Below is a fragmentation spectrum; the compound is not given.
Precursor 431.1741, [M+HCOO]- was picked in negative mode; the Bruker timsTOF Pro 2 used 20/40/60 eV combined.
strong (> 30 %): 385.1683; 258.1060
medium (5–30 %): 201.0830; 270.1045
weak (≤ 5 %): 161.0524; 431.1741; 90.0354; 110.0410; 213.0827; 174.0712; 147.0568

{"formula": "C20H23FN4O3", "smiles": "CN1C(=O)CC(CNC(=O)C2CCOC2)C1c1cnn(-c2ccc(F)cc2)c1", "name": "N-{[(2R,3S)-2-[1-(4-fluorophenyl)-1H-pyrazol-4-yl]-1-methyl-5-oxopyrrolidin-3-yl]methyl}oxolane-3-carboxamide"}
